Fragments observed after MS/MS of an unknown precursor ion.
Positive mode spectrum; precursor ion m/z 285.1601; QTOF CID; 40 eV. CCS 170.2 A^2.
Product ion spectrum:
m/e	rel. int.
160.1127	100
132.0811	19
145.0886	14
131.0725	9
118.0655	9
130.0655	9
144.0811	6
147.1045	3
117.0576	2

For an [M+H]+ ion, the uncharged species has mass 285.1601 - 1.0073 = 284.1528 Da.
Elemental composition C17H20N2O2 (+1.2 ppm, RDBE 9), picked from 24 formulas within 10 ppm.
Consistent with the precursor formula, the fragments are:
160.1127 C11H14N+, loss of C6H7NO2
145.0886 C10H11N+, loss of C7H10NO2
144.0811 C10H10N+, loss of C7H11NO2
132.0811 C9H10N+, loss of C8H11NO2
131.0725 C9H9N+, loss of C8H12NO2
130.0655 C9H8N+, loss of C8H13NO2
118.0655 C8H8N+, loss of C9H13NO2
Cleavage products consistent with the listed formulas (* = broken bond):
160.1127 *CN1CC(C)(C)c2ccccc21
145.0886 *N1CC(C)(C)c2ccccc21
144.0811 *N1CC(C)(C)c2ccccc21
Hit: 3,3-dimethyl-1-({4H,6H,7H-pyrano[3,4-d][1,2]oxazol-3-yl}methyl)-2,3-dihydro-1H-indole, C17H20N2O2, c12ccccc1N(Cc1noc3c1COCC3)CC2(C)C
